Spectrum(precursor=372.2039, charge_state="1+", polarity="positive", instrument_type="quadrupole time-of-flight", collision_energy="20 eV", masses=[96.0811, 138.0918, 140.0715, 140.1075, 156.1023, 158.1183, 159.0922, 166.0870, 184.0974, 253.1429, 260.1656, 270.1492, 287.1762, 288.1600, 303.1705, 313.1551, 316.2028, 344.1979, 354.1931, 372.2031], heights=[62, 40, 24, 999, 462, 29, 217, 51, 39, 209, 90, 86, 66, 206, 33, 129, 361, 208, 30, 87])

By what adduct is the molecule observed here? [M+H]+. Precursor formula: C19H26N5O3+. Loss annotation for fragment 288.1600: C2H4N4. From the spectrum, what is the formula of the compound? C19H25N5O3. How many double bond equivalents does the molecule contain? 10. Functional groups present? carboxylic acid; amide; benzene ring; piperidine. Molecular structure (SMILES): Cc1nnnn1C(Cc1ccccc1)C(=O)N1CCCC(CCC(=O)O)C1. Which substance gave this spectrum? 3-{1-[2-(5-methyl-1H-1,2,3,4-tetrazol-1-yl)-3-phenylpropanoyl]piperidin-3-yl}propanoic acid.
